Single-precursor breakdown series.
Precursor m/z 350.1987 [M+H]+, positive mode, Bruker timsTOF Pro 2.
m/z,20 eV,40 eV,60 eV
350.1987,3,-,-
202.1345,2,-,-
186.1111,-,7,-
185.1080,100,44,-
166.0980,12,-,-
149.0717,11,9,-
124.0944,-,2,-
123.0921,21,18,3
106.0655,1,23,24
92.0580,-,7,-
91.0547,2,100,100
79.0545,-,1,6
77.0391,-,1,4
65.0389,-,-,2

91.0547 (C7H7+) becomes the base peak at high energy, while 185.1080 (C12H13N2+) holds that role at low energy.
FRAGMENTS: 185.1080 C12H13N2+, 166.0980 C8H12N3O+, 149.0717 C8H9N2O+, 123.0921 C7H11N2+, 106.0655 C7H8N+, 91.0547 C7H7+
FORMULA: C20H23N5O
SMILES: Cc1cccc(CNC(=O)NC(C)c2cnn(Cc3ccccc3)c2)n1
